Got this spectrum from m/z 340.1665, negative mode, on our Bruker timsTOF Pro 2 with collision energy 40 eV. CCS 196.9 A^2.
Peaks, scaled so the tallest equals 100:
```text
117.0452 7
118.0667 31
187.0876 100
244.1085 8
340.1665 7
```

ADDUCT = [M-H]-
NEUTRAL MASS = 341.1739
PRECURSOR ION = C19H22N3O3-
FRAGMENTS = 244.1085 C13H14N3O2-, 187.0876 C11H11N2O-, 118.0667 C8H8N-
FORMULA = C19H23N3O3
RDBE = 10
GROUPS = amide, lactam, benzene ring
SMILES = O=C1CCCCCN1CC(=O)Nc1ccc(-c2nc(C)c(C)o2)cc1
